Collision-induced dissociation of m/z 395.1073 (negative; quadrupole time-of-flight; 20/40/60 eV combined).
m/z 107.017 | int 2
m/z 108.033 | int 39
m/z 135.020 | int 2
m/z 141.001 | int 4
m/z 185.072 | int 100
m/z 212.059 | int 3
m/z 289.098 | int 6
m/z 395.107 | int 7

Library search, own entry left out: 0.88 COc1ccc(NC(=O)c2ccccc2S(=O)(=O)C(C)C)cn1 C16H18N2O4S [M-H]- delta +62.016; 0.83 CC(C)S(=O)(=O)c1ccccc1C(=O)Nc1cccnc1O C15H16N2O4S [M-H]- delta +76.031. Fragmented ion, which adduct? [M-H]-. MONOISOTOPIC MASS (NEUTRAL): 396.1144. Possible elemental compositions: C21H20N2O4S (+0.5 ppm), C12H20F4N2O8 (-2.5 ppm), C16H20F4N2O3S (+3.8 ppm), C17H22FN4O2PS (-9.9 ppm); 182 CHNOPSFCl formulas within 10 ppm. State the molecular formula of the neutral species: C21H20N2O4S. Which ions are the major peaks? 289.098 C18H13N2O2-, 185.072 C11H9N2O-, 108.033 C5H4N2O-. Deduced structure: CC(C)S(=O)(=O)c1ccccc1C(=O)Nc1ccc(Oc2ccccc2)cn1.
